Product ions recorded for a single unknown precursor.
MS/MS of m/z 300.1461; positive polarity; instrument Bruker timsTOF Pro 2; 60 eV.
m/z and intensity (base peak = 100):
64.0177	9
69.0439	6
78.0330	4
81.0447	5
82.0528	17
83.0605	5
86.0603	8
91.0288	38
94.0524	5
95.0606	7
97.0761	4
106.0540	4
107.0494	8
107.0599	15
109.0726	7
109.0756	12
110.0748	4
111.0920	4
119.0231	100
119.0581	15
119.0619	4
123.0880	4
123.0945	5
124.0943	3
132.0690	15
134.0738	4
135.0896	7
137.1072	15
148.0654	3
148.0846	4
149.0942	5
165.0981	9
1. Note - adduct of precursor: [M+H]+
2. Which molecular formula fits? C15H17N5O2
3. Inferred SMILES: CCn1ccnc1C1OCCC1NC(=O)c1c[nH]c(C#N)c1
